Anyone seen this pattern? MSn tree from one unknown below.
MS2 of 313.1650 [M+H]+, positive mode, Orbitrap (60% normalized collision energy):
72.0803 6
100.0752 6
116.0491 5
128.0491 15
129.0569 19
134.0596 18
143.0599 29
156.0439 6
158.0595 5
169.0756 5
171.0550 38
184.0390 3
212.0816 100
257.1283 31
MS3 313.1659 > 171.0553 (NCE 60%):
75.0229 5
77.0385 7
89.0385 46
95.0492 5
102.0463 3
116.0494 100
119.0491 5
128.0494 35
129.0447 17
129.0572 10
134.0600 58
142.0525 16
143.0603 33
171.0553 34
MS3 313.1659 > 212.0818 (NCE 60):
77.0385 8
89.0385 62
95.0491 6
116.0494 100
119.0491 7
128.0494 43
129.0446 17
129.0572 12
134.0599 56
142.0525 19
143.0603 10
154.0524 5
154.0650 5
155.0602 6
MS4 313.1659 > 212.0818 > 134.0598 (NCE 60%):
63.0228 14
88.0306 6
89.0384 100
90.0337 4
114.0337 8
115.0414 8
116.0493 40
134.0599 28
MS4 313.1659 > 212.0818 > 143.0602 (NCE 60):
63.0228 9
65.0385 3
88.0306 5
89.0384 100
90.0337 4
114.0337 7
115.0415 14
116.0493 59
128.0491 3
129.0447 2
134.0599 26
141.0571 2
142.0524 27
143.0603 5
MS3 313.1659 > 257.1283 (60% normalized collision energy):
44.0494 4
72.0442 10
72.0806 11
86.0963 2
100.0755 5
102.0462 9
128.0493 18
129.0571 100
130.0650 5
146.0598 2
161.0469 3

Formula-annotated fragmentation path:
C17H21N4O2+ -(C5H11NO)-> C12H10N3O+
C17H21N4O2+ -(C2H4N2)-> C15H17N2O2+
Question: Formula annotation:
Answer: C17H20N4O2
Question: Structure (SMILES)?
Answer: CCN(CC)C(=O)Cn1ccc2ccc(-c3nnc(C)o3)cc21
